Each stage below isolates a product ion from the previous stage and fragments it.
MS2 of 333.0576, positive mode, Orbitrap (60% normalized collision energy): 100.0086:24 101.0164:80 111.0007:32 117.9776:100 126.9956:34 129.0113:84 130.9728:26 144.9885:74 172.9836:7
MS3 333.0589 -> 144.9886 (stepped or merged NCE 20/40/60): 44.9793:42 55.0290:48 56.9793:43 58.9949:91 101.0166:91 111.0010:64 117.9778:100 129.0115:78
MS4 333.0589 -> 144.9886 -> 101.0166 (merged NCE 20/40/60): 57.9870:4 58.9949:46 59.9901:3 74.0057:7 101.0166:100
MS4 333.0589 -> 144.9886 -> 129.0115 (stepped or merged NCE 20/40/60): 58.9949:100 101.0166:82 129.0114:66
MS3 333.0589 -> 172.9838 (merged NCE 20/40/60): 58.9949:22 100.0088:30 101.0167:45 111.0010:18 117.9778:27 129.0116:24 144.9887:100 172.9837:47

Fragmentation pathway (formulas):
C13H13N6OS2+ -(C9H8N4O)-> C4H5N2S2+ -(CS)-> C3H5N2S+
C13H13N6OS2+ -(C8H8N4)-> C5H5N2OS2+
adduct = [M+H]+
formula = C13H12N6OS2
smiles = N(C(=O)CSc1nnnn1-c1ccc(C)cc1)c1nccs1
